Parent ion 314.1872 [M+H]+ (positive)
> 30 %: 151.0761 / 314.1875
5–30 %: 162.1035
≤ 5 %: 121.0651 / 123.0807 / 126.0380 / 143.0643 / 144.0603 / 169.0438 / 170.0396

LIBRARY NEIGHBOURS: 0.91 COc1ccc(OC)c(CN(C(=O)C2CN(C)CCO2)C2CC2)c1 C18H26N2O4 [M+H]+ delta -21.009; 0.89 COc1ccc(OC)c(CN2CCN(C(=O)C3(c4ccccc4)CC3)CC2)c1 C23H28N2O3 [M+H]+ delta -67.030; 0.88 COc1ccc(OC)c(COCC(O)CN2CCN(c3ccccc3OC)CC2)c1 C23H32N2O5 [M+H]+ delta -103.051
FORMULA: C18H23N3O2
FRAGMENTS: 162.1035 C9H12N3+, 151.0761 C9H11O2+, 121.0651 C8H9O+
SMILES: COc1ccc(OC)c(CNc2cccnc2N2CCCC2)c1
INSTRUMENT: Bruker timsTOF Pro 2
COLLISION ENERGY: 20 eV
CCS: 176.8
